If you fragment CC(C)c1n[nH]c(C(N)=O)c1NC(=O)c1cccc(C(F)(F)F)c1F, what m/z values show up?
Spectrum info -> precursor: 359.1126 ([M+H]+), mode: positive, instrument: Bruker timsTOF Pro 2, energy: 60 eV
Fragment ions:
```
* 80.0372;0.03
* 95.0620;0.02
* 105.0458;0.03
* 107.0489;0.03
* 136.0149;0.03 [C5H2N3O2+]
* 163.0174;0.53
* 178.0619;0.32 [C8H8N3O2+]
* 190.0273;0.03 [C8H4F4N+]
* 191.0119;1.00 [C8H3F4O+]
* 205.0206;0.04
* 260.0258;0.06
* 282.0655;0.20 [C13H8F4N3+]
```
